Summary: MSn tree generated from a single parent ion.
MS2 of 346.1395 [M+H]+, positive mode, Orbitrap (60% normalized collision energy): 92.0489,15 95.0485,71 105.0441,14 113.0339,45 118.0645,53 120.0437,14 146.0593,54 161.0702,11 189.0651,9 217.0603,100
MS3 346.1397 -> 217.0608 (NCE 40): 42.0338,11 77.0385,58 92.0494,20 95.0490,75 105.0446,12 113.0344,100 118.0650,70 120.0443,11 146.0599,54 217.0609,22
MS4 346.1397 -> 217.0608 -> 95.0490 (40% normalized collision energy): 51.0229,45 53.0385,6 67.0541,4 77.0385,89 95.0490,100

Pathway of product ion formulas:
C17H20N3O5+ -(C6H11NO2)-> C11H9N2O3+ -(C5H2N2O2)-> C6H7O+
Question: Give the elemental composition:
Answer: C17H19N3O5
Question: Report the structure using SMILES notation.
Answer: c1(C2(C)NC(=O)NC2=O)cccc(C(=O)N2CC3COCC(C2)O3)c1
